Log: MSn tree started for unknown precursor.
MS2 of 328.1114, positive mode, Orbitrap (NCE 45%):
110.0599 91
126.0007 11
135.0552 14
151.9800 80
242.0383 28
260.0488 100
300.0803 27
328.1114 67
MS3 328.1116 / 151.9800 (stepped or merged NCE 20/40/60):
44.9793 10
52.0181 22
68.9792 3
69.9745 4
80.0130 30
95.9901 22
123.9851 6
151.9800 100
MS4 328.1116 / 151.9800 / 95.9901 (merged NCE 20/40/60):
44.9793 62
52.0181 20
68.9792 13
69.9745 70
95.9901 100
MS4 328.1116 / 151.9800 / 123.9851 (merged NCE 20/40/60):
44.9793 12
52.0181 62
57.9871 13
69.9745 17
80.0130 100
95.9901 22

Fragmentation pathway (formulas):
C17H18N3O2S+, minus C11H16N2 gives C6H2NO2S+, minus C2O2 gives C4H2NS+
C17H18N3O2S+, minus C11H16N2 gives C6H2NO2S+, minus CO gives C5H2NOS+
Question: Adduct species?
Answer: [M+H]+
Question: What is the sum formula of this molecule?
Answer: C17H17N3O2S
Question: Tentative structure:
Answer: O=c1c2sccc2n(CC2CCC2)c(=O)n1Cc1ccccn1
